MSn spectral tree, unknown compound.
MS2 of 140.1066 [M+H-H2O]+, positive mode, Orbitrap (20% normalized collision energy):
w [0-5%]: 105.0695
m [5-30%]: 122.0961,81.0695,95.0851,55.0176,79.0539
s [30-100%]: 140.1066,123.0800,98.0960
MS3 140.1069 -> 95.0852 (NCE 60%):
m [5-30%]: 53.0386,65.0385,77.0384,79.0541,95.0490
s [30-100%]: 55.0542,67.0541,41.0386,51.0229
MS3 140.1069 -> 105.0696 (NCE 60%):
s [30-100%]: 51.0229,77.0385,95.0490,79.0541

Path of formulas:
C8H14NO+ -(CH3NO)-> C7H11+
C8H14NO+ -(H5NO)-> C8H9+
{"formula": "C8H15NO2", "smiles": "NCC1(CC(=O)O)CCCC1", "name": "Gababutin"}
